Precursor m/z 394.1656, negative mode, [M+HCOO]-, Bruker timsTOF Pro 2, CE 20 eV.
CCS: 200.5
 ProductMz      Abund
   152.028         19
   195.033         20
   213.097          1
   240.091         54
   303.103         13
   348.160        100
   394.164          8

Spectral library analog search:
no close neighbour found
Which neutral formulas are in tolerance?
C14H24F5NO3 (-0.7 ppm), C17H24ClN5O (+1.3 ppm), C17H26F3NOS (-3.8 ppm), C16H28ClNO5 (+5.1 ppm), C17H29ClFNOS (+9.0 ppm); 47 CHNOPSFCl formulas within 10 ppm
Molecular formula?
C17H24ClN5O
Q: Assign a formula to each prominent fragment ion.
348.160 C17H23ClN5O-; 240.091 C11H15ClN3O-; 195.033 C9H8ClN2O-
Annotated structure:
CN(C)CC(NC(=O)NCCc1ccnn1C)c1ccc(Cl)cc1
